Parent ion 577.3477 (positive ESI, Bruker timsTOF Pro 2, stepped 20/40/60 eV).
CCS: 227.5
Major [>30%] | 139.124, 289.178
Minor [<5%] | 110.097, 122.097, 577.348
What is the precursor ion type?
[2M+H]+
Which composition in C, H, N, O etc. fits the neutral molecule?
C14H20N6O
List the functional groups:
primary amine; tertiary amine; pyrrolidine
Suggested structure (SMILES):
Cn1ccn2c(CN3CC(N)C4(CCC4)C3)nnc2c1=O
